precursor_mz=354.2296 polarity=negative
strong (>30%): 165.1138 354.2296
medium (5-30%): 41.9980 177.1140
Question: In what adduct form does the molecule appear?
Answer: [M-H]-
Question: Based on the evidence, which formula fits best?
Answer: C20H29N5O
Question: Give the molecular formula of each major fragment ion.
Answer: 177.1140 C9H13N4-; 165.1138 C8H13N4-; 41.9980 CNO-
Question: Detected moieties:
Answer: amide, benzene ring, piperidine
Question: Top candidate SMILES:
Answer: c1(C(C)(C)C(=O)N2CCC(c3nc(N(C)C)n[nH]3)CC2)ccc(C)cc1
Question: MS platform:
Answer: Orbitrap ID-X
Question: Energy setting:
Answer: 45% (normalized)
